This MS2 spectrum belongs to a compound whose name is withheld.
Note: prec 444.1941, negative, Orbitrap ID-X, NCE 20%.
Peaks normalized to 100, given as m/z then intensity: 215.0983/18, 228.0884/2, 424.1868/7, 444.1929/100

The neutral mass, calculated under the [M-H]- assumption, is 444.1941 + 1.0073 = 445.2014 Da.
Candidates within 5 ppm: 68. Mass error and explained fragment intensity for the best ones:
C16H28FN9O3S -1.4 ppm, 100%
C24H32FN3S2 -1.8 ppm, 100%
C20H29F2N3O6 -2.4 ppm, 100%
C24H24FN7O -2.8 ppm, 100%
Although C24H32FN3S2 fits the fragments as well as C24H24FN7O does, the formula is C24H24FN7O (-2.8 ppm, RDBE 16).
Given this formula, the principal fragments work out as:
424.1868 C24H22N7O-, loss of hydrogen fluoride (FH)
215.0983 C13H12FN2-, loss of C11H11N5O
Observed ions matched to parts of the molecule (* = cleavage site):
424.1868 *c1cc(C)c(-n2cnc(C3CC3)c2)cc1C(=O)Nc1cccc(-c2nncn2C(C)C)n1
215.0983 *c1cc(-n2cnc(C3CC3)c2)c(C)cc1F
Answer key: Selonsertib (C24H24FN7O); SMILES Cc1cc(F)c(C(=O)Nc2cccc(-c3nncn3C(C)C)n2)cc1-n1cnc(C2CC2)c1
Class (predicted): Azoles / Imidazoles
